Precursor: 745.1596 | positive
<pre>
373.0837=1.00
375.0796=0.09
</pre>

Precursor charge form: [2M+H]+. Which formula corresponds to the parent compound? C16H15F3N2O3S. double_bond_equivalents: 9. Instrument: Bruker timsTOF Pro 2. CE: 20 eV. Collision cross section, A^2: 249.5.
